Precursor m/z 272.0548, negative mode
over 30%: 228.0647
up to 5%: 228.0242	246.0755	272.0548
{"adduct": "[M-H]-", "neutral_mass": "273.0613", "candidate_formulas": "C9H20ClNO2S2 (-1.2 ppm), C8H12N5O4P (-2.2 ppm), C12H10F3NO3 (+2.9 ppm), C10H12F5NS (+3.7 ppm); 16 CHNOPSFCl formulas within 5 ppm", "formula": "C12H10F3NO3", "fragments": "228.0647 C11H9F3NO-", "groups": "carboxylic acid, lactam, benzene ring, trifluoromethyl", "smiles": "O=C(O)c1cc(N2CCCC2=O)cc(C(F)(F)F)c1", "instrument": "Orbitrap ID-X", "collision_energy": "30% (normalized)"}
